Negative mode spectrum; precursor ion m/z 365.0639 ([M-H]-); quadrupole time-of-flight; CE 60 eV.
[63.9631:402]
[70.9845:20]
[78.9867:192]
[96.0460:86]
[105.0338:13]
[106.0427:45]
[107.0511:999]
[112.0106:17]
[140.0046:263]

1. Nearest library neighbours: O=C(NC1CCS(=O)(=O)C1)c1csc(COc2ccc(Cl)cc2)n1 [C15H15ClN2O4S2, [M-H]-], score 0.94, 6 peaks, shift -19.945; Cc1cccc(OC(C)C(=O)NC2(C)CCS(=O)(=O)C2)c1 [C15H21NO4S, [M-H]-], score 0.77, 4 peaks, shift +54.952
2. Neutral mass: 366.0708
3. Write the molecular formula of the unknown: C16H18N2O4S2
4. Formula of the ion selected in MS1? C16H17N2O4S2-
5. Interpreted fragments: 140.0046 C5H4N2OS-; 107.0511 C7H7O-; 63.9631 O2S-
6. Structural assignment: c1cc(OCc2nc(C(=O)NC3CCS(=O)(=O)C3)cs2)ccc1C
